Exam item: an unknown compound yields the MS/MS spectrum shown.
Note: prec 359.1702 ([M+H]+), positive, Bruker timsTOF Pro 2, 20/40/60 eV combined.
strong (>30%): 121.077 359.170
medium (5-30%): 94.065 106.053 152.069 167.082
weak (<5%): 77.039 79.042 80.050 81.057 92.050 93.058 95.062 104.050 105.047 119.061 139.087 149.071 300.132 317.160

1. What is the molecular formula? C16H21F3N4O2
2. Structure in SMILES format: CC(=O)NC1CCC(C(F)(F)F)N(C(=O)c2cc(N(C)C)ccn2)C1
